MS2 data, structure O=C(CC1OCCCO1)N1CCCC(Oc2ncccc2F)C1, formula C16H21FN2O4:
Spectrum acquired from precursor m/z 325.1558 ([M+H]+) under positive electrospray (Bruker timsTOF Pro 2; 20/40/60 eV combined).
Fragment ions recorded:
71.014 | 2 = C3H3O2+ / 84.082 | 100 = C5H10N+ / 87.045 | 35 = C4H7O2+ / 114.036 | 2 = C5H5FNO+ / 129.055 | 3 = C6H9O3+ /
212.129 | 71 / 325.157 | 4 = C16H22FN2O4+
